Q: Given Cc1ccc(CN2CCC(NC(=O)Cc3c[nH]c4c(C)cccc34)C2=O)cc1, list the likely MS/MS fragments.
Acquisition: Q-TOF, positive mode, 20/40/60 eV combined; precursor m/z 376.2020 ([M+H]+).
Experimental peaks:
105.0704[41%] 115.0548[2%] 142.0656[2%] 143.0731[4%] 144.0811[100%] 172.0763[8%] 205.1338[40%] 248.1437[6%] 376.2022[12%]
